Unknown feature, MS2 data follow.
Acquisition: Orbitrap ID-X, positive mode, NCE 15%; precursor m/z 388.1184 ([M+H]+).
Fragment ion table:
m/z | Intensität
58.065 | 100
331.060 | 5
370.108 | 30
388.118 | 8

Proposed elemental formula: C18H18ClN5O3. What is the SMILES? CC(CO)NC(=O)c1cc(-c2ccc(Cl)cc2)nn(-c2cnn(C)c2)c1=O.
